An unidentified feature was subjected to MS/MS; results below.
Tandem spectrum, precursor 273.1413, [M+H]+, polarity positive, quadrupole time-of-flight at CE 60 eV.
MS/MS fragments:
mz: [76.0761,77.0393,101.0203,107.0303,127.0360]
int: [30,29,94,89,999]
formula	C13H18F2N2O2
smiles	CC(CO)NC(=O)NCC(C)c1ccc(F)c(F)c1
